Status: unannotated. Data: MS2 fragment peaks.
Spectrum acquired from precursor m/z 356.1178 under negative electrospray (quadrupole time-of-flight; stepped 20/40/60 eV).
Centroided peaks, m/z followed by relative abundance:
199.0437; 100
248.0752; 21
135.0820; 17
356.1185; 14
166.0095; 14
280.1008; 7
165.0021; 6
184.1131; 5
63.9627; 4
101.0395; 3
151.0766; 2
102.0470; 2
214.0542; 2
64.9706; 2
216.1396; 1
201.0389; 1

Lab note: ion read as [M-H]-, so M = 356.1178 + 1.0073 = 357.1251 Da.
Taking C16H23NO6S from the 73 candidates at 10 ppm (+1.3 ppm error, RDBE 6).
Peak-by-peak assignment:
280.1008 C14H18NO3S-, loss of C2H4O3
248.0752 C13H14NO2S-, loss of C3H8O4
199.0437 C9H11O3S-, loss of C7H11NO3
166.0095 C8H6O2S-, loss of C8H16NO4
135.0820 C9H11O-, loss of C7H11NO5S
Fragment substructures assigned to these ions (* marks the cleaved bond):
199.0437 *S(=O)(=O)c1ccc(CCOC)cc1
166.0095 *CCc1ccc(S(*)(=O)=O)cc1
135.0820 *c1ccc(CCOC)cc1
What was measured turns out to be COCCc1ccc(S(=O)(=O)N2CCCC2(COC)C(=O)O)cc1, i.e. C16H23NO6S.
